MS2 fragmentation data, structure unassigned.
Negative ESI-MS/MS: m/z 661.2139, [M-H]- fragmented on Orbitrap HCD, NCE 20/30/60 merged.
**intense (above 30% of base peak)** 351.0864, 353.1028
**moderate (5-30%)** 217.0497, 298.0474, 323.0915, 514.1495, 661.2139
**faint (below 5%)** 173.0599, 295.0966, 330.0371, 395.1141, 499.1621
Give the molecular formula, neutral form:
C32H38O15
Connectivity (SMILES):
CC(C)=CCc1c(OC2OC(CO)C(O)C(O)C2O)cc(O)c2c(=O)c(OC3OC(C)C(O)C(O)C3O)c(-c3ccc(O)cc3)oc12
Known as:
Epimedoside A
Which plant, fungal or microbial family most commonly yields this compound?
Berberidaceae
